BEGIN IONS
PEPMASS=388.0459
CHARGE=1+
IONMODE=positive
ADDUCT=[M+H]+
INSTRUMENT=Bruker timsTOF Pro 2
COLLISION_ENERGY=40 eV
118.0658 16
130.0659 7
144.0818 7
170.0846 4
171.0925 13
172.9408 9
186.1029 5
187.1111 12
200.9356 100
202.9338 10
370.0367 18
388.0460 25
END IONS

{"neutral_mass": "387.0383", "precursor_ion": "C18H16BrFN3O+", "neutral_losses": "H2O (water) to 370.0367", "formula": "C18H15BrFN3O", "smiles": "Cc1nn(-c2ccccc2)c(C)c1NC(=O)c1ccc(Br)c(F)c1"}
